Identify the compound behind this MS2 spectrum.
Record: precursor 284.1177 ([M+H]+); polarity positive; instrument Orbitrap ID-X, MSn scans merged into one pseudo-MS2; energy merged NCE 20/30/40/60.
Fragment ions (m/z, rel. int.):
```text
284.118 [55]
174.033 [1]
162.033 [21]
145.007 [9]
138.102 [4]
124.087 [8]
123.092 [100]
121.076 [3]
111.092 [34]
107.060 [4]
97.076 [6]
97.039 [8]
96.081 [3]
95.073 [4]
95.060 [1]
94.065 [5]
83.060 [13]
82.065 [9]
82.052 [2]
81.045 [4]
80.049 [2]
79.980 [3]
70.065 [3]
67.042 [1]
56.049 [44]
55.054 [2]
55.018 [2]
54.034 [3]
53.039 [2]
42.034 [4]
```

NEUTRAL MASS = 283.1103
PRECURSOR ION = C11H18N5O2S+
FRAGMENTS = 162.033 C4H8N3O2S+, 145.007 C4H5N2O2S+, 123.092 C7H11N2+, 111.092 C6H11N2+, 83.060 C4H7N2+
FORMULA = C11H17N5O2S
RDBE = 6
GROUPS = sulfonamide, pyrazole
SMILES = Cc1nn(C)c(C)c1CNS(=O)(=O)c1ccnn1C
